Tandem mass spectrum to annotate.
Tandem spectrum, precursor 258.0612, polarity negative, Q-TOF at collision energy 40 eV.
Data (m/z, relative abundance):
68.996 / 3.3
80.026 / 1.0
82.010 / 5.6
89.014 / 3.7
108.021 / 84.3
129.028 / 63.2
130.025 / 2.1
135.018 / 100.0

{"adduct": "[M-H]-", "neutral_mass": "259.0681", "precursor_ion": "C9H7F3N5O-", "fragments": "135.018 C4H2F3N2-, 108.021 C4H2N3O-, 89.014 C5HN2-", "formula": "C9H8F3N5O", "rdbe": "7", "groups": "amide, pyrazole, trifluoromethyl", "smiles": "O=C(Cn1ccc(C(F)(F)F)n1)Nc1cn[nH]c1"}
